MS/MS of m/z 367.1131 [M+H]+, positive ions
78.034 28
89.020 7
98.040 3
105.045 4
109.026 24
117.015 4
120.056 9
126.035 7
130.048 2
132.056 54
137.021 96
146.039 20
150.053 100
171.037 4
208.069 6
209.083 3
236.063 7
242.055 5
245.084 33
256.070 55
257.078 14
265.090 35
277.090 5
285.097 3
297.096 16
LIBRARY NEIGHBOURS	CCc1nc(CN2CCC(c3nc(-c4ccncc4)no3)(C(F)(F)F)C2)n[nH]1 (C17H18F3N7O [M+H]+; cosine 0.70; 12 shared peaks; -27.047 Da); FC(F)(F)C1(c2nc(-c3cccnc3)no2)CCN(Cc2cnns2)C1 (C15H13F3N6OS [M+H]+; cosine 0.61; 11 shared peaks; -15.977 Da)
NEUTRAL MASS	366.1052
FORMULA	C15H13F3N6O2
FRAGMENTS	256.070 C11H9F3N3O+; 150.053 C6H7F3N+; 132.056 C7H6N3+
SMILES	FC(F)(F)C1(c2nc(-c3ccccn3)no2)CCN(Cc2cnon2)C1
INSTRUMENT	Bruker timsTOF Pro 2
COLLISION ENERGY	40 eV
CCS	175.0
